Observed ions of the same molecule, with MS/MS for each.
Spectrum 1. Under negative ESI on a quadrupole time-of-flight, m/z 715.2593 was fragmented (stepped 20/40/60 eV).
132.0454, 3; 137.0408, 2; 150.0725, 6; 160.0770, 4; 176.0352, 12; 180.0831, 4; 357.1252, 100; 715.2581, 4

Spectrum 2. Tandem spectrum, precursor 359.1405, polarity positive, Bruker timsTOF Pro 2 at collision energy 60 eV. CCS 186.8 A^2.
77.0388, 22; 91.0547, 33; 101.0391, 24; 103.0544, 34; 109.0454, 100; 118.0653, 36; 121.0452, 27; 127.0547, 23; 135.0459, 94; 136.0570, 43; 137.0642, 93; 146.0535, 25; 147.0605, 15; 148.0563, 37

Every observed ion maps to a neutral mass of 358.1333 from 715.2593 as [2M-H]-; 358.1332 from 359.1405 as [M+H]+.
{"formula": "C19H19FN2O4", "fragments": "from the [2M-H]- precursor, 357.1252 C19H18FN2O4-; 180.0831 C10H11FNO-; 176.0352 C9H6NO3-; 160.0770 C10H10NO-; 150.0725 C9H9FN-", "smiles": "C1COC(c2ccc(F)cc2)CN1C(=O)NCc1cccc(C(=O)O)c1"}
